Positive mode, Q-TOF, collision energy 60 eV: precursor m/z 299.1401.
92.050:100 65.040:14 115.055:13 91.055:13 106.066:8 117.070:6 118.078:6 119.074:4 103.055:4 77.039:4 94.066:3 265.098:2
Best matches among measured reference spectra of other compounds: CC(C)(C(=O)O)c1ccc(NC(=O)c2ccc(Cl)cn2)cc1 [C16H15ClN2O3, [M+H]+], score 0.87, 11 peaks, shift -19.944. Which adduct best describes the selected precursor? [M+H]+. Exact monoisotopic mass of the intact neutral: 298.1317. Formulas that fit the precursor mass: C14H25ClF2S (-1.8 ppm), C17H18N2O3 (+3.6 ppm), C17H18F4 (-5.5 ppm), C13H22F3O2P (+6.3 ppm); 33 CHNOPSFCl formulas within 10 ppm. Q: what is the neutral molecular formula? C17H18N2O3. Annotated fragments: 119.074 C8H9N+, 118.078 C9H10+, 117.070 C9H9+, 115.055 C9H7+, 103.055 C8H7+, 92.050 C6H6N+, 77.039 C6H5+. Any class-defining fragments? 77.039 = phenyl. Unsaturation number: 10. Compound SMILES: Cc1cccc(C(=O)Nc2ccc(C(C)(C)C(=O)O)cc2)n1.
